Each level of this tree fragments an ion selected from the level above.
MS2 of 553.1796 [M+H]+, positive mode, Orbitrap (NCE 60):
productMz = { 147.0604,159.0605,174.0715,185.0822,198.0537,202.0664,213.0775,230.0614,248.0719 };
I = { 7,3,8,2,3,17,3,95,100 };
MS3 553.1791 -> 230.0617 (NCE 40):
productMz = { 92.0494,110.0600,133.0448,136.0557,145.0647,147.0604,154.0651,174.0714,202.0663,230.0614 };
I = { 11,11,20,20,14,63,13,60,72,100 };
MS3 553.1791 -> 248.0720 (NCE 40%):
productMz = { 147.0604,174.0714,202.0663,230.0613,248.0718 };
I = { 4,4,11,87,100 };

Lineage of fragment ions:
C30H23F2N6O3+ -(C17H14FN5O)-> C13H9FNO2+
1. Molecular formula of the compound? C30H22F2N6O3
2. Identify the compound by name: Merestinib
3. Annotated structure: Cc1ccc(C(=O)Nc2ccc(Oc3cc4cnn(C)c4cc3-c3cn[nH]c3)c(F)c2)c(=O)n1-c1ccc(F)cc1
